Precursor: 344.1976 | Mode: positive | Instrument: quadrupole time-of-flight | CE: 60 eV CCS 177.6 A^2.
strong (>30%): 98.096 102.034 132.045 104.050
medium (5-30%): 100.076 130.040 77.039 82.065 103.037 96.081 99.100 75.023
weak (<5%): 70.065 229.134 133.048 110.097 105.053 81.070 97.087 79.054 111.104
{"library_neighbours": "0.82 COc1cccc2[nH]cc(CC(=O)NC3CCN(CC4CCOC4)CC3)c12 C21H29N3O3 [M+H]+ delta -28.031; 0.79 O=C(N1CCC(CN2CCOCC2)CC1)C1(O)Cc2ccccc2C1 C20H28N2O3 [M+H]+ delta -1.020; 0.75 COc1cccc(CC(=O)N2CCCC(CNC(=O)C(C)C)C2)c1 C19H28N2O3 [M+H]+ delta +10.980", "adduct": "[M+H]+", "formula": "C19H25N3O3", "diagnostic_ions": "100.076 = methylene-morpholinium, 77.039 = phenyl", "smiles": "N#Cc1cccc(OCC(=O)N2CCC(CN3CCOCC3)CC2)c1"}
